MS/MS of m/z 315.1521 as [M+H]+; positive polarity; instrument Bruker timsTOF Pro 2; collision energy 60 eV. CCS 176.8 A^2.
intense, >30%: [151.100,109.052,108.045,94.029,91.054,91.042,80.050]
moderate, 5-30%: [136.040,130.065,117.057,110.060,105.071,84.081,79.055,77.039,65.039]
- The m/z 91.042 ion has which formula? C6H5N+
- Best-fit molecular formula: C15H20F2N2O3
- Hydrogen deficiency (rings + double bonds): 6
- Structure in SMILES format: CC(C)Cc1cc(C(=O)N2CC(F)(F)CC2CO)cc(O)n1
